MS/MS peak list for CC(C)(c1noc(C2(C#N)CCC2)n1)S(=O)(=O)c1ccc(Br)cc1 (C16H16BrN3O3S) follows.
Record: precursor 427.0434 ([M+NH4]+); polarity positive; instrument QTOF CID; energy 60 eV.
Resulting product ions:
mz=77.0383 int=15
mz=80.0127 int=21
mz=80.0491 int=100
mz=96.0031 int=16
mz=162.0667 int=69
mz=202.9166 int=64
CCS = 193.1
